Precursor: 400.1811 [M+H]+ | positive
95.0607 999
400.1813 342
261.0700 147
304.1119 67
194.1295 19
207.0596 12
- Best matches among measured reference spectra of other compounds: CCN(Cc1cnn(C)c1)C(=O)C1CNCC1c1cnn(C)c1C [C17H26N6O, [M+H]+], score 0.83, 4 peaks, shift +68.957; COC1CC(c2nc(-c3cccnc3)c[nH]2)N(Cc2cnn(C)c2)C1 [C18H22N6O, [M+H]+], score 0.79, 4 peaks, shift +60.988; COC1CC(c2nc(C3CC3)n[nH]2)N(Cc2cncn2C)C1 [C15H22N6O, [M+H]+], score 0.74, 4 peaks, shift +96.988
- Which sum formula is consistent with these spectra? C20H25N5O2S
- Proposed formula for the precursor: C20H26N5O2S+
- Fragment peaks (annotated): 304.1119 C15H18N3O2S+, 261.0700 C13H13N2O2S+, 95.0607 C5H7N2+
- Connectivity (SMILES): C(CC(=O)N(CC)Cc1cnn(C)c1)n1cnc2sc3c(c2c1=O)CCCC3
- Which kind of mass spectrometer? Bruker timsTOF Pro 2
- Which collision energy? 20 eV
- Collision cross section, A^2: 198.3
